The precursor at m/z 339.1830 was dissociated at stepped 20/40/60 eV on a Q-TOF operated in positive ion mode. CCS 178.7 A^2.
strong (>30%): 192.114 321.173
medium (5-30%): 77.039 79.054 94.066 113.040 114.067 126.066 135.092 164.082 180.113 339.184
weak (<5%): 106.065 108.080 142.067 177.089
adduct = [M+H]+
formula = C16H23FN4O3
rdbe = 7
groups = amide, alcohol
smiles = Cn1nc(C2CC(O)C(CNC(=O)C(F)=C3CCC3)C2)n(C)c1=O
